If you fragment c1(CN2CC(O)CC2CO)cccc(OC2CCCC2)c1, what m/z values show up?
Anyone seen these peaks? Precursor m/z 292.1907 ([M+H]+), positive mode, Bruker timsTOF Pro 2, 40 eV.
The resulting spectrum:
-----
[77.039,0.08] C6H5+
[79.055,0.04] C6H7+
[107.050,1.00] C7H7O+
[175.113,0.16] C12H15O+
-----
CCS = 176.3
